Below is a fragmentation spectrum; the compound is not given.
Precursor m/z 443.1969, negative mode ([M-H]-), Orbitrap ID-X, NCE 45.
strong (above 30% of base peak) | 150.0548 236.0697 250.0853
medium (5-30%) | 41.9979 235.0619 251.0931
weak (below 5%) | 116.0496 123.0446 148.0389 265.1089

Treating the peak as [M-H]- leaves a neutral of 443.1969 + 1.0073 = 444.2042 Da.
Mass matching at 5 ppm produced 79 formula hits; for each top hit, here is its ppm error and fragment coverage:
C22H29ClN6O2 +0.3 ppm, 100%
C21H29N6O3P +0.7 ppm, 100%
C27H28N2O4 -1.6 ppm, 99%
C20H25FN8O3 +1.8 ppm, 99%
Equal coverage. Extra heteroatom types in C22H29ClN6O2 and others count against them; C27H28N2O4 stands (-1.6 ppm, RDBE 15).
Annotated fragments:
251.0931 C16H13NO2-, loss of C11H14NO2
250.0853 C16H12NO2-, loss of C11H15NO2
150.0548 C8H8NO2-, loss of C19H19NO2
41.9979 CNO-, loss of C26H27NO3; cyanate
Everything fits CCOc1ccc(C(CNC(=O)c2ccc(OC)cc2)c2c[nH]c3ccccc23)cc1OC, a C27H28N2O4 molecule.
